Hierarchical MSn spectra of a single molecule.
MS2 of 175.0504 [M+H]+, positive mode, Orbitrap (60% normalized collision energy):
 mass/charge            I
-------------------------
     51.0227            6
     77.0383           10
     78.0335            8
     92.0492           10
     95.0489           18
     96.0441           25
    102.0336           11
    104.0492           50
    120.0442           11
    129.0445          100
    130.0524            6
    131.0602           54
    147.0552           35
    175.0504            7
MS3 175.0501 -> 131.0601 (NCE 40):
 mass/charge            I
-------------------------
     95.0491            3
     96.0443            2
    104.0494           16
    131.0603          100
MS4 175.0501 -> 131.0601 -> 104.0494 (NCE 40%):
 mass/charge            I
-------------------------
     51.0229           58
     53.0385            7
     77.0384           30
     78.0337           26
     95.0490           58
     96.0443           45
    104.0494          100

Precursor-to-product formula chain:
C9H7N2O2+ -(CO2)-> C8H7N2+ -(CHN)-> C7H6N+
1. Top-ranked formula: C9H6N2O2
2. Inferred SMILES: O=C(O)c1cnc2cccnc2c1
3. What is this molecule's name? 1,5-Naphthyridine-3-carboxylic acid
